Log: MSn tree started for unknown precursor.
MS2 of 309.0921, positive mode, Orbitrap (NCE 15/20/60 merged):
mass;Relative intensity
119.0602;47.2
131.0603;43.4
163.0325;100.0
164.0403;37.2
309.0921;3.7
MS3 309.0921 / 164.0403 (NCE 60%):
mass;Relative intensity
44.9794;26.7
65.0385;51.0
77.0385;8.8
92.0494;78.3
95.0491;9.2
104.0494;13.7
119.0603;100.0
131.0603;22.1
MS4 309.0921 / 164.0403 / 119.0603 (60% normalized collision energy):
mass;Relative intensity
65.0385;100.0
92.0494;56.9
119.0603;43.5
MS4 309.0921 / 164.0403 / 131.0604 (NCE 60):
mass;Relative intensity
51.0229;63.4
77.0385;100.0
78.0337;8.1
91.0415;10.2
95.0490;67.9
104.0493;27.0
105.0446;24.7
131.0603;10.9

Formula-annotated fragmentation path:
C15H13N6S+, minus C7H5N4 gives C8H8N2S+, minus CHS gives C7H7N2+
C15H13N6S+, minus C7H5N4 gives C8H8N2S+, minus HS gives C8H7N2+
adduct: [M+H]+
formula: C15H12N6S
name: 2-{[(1-phenyl-1H-tetraazol-5-yl)sulfanyl]methyl}-1H-benzimidazole
smiles: c1ccc(-n2nnnc2SCc2nc3ccccc3[nH]2)cc1
